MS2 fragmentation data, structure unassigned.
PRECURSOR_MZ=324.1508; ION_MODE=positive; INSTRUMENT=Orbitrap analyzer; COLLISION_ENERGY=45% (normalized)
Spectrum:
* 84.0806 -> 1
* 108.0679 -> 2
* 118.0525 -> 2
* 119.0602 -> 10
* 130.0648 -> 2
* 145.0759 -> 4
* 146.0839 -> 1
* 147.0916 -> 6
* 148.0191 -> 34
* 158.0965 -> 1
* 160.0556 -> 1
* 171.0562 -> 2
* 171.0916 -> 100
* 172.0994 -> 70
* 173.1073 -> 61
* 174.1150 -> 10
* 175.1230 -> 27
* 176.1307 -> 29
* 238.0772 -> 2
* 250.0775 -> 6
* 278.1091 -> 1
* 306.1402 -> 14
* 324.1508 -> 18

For [M+H]+ the neutral molecule weighs 324.1508 - 1.0073 = 323.1435.
formula_candidates=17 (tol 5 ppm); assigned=C19H18FN3O; error=+0.4 ppm; rdbe=12
Major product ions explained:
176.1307 C11H16N2+, loss of C8H3FNO
173.1073 C11H13N2+, loss of C8H6FNO
172.0994 C11H12N2+, loss of C8H7FNO
171.0916 C11H11N2+, loss of C8H8FNO
148.0191 C8H3FNO+, loss of C11H16N2
Candidate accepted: N#Cc1ccc(C(=O)Nc2ccccc2N2CCCCC2)c(F)c1, C19H18FN3O.
